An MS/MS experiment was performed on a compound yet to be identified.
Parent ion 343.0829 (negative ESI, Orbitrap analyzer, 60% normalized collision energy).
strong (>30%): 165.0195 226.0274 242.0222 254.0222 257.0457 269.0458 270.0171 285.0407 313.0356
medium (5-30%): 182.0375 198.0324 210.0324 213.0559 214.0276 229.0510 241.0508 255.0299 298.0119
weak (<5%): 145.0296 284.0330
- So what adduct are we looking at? [M-H]-
- Looking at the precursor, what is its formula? C18H15O7-
- Fragment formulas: 313.0356 C16H9O7-, 285.0407 C15H9O6-, 284.0330 C15H8O6-, 269.0458 C15H9O5-, 145.0296 C9H5O2-
- What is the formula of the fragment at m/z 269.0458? C15H9O5-
- Molecular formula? C18H16O7
- Any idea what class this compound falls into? Phenylpropanoids and polyketides > Flavonoids
- Anyone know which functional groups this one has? phenol; methoxy; benzene ring
- Proposed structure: COc1cc(O)c2c(=O)c(OC)c(-c3ccc(OC)c(O)c3)oc2c1
- Proposed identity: Ayanin
- Detected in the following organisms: Melicope semecarpifolia, Kaempferia parviflora, Heliotropium chenopodiaceum, among others
